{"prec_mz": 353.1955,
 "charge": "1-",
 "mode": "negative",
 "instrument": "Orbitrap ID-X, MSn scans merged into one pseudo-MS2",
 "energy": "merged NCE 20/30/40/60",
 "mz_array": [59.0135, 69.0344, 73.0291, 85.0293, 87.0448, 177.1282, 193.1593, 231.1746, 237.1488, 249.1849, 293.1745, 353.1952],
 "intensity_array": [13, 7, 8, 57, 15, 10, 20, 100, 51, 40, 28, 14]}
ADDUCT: [M-H]-
FORMULA: C19H30O6
NEUTRAL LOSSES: C2H4O2 (acetic acid) to 293.1745
DIAGNOSTIC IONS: 59.0135 = acetate or sugar cross-ring ion
SMILES: CC(=O)OC1C(O)C(C)(O)C(C=CC(=O)O)C2(C)CCCC(C)(C)C12
